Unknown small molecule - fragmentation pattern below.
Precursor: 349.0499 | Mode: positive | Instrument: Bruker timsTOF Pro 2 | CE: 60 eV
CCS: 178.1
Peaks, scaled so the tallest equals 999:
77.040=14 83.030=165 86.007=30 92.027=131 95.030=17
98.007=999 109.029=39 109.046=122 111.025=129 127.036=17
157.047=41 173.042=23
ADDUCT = [M+H]+
NEUTRAL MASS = 348.0414
PRECURSOR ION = C13H15F2N2O3S2+
FRAGMENTS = 83.030 C2H5F2O+
FORMULA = C13H14F2N2O3S2
RDBE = 7
GROUPS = sulfonamide, benzene ring, thiazole
NAME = 4-(2,2-difluoroethoxy)-N-methyl-N-[(1,3-thiazol-2-yl)methyl]benzene-1-sulfonamide
SMILES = CN(Cc1nccs1)S(=O)(=O)c1ccc(OCC(F)F)cc1
